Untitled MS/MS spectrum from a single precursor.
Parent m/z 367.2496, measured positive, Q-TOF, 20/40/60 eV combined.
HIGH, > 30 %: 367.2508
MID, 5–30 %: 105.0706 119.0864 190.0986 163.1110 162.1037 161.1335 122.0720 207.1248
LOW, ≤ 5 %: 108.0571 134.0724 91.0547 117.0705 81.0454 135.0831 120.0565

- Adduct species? [M+H]+
- Neutral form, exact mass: 366.2420
- Which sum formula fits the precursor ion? C22H31N4O+
- Label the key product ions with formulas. 190.0986 C10H12N3O+, 163.1110 C11H15O+, 105.0706 C8H9+
- What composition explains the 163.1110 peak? C11H15O+
- Neutral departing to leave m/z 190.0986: C12H19N
- Chemical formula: C22H30N4O
- What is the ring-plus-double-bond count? 10
- Predicted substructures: amide, benzene ring, piperidine
- SMILES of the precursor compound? N(C(=O)C1CCN(c2cnccn2)CC1)C(c1cccc(C)c1)C(C)(C)C
